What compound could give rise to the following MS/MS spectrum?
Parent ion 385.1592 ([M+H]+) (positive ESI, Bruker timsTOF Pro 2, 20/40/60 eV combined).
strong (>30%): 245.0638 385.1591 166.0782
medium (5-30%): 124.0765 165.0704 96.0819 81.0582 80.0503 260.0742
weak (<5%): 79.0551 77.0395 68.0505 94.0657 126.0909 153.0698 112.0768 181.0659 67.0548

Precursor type [M+H]+; M(neutral) = 385.1592 - 1.0073 = 384.1519 Da.
Candidates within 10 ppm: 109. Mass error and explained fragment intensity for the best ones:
C11H25N6O7P -0.8 ppm, 100%
C17H23F2N4O2P -1.9 ppm, 100%
C19H18F2N6O +2.4 ppm, 100%
C21H24N2O3S +3.0 ppm, 100%
C19H21FN6S -3.4 ppm, 100%
Candidates C21H24N2O3S and C11H25N6O7P share identical fragment coverage; final call C21H24N2O3S (+3.0 ppm, RDBE 11).
My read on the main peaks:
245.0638 C14H13O2S+, loss of C7H12N2O
166.0782 C13H10+, loss of C8H15N2O3S
165.0704 C13H9+, loss of C8H16N2O3S
124.0765 C7H10NO+, loss of C14H15NO2S
96.0819 C6H10N+, loss of C15H15NO3S
81.0582 C5H7N+, loss of C16H18NO3S
80.0503 C5H6N+, loss of C16H19NO3S
All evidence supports C21H24N2O3S with the connectivity N(Cc1c(C)noc1CC)C(c1ccccc1)c1cccc(S(C)(=O)=O)c1.
